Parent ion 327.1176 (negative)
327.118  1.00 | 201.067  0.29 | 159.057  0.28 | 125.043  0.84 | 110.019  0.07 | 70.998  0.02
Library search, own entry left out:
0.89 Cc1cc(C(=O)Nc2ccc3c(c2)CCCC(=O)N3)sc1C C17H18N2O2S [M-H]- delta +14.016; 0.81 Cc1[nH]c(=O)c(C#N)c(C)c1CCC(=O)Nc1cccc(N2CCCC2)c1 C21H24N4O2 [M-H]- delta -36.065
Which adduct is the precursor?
[M-H]-
Anyone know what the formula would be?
C18H20N2O2S
What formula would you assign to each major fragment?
201.067 C11H9N2O2-; 159.057 C9H7N2O-; 125.043 C7H9S-; 110.019 C6H6S-
Key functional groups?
amide, benzene ring, thiophene
What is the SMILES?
c1(C(=O)Nc2ccc3c(c2)CCN3C(C)=O)cc(C)c(CC)s1
Which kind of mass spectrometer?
Bruker timsTOF Pro 2
Energy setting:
stepped 20/40/60 eV
Collision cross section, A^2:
190.8
